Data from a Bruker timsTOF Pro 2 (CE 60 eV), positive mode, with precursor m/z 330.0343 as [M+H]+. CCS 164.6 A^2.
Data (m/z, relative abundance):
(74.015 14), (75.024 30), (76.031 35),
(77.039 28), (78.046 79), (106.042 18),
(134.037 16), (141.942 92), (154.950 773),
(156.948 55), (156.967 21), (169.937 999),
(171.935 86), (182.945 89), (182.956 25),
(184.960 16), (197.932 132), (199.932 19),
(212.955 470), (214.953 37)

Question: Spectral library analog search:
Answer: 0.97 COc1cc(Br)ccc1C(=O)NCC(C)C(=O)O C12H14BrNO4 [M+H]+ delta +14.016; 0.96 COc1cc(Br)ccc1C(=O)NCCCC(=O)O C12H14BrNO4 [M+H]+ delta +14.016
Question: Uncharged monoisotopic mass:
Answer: 329.0263
Question: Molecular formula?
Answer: C13H16BrNO4
Question: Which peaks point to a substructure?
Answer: 77.039 = phenyl
Question: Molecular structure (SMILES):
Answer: CCN(CCC(=O)O)C(=O)c1ccc(Br)cc1OC
